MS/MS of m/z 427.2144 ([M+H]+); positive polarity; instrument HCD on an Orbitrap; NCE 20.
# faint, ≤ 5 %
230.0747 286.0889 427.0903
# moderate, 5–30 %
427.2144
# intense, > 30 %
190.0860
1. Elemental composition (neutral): C23H27FN4O3
2. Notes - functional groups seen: amide, aniline nitrogen, benzene ring, morpholine, pyrrolidine, pyrimidine, aryl fluoride
3. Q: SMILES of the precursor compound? O=C(c1ccc(N2CCOCC2)cc1)N1CC2CCCC2(COc2ncc(F)cn2)C1
